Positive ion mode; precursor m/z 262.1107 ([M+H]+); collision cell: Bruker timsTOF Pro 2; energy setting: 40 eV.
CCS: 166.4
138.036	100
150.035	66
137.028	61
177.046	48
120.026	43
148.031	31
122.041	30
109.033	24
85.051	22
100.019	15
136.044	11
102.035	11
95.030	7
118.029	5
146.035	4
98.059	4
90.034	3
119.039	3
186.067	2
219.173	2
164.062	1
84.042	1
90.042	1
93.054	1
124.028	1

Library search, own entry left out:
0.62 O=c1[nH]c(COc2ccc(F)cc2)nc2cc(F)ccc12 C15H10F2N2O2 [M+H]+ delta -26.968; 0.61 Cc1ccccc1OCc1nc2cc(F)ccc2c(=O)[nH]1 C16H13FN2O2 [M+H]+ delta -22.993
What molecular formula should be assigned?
C12H12FN5O
Major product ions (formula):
150.035 C8H5FNO+; 138.036 C7H5FNO+; 122.041 C7H5FN+; 120.026 C7H3FN+; 118.029 C7H4NO+; 109.033 C6H4FN+; 95.030 C6H4F+; 85.051 C2H5N4+
Which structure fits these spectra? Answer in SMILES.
CCCn1nnnc1COc1ccc(C#N)c(F)c1
Proposed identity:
2-fluoro-4-[(1-propyl-1H-1,2,3,4-tetrazol-5-yl)methoxy]benzonitrile
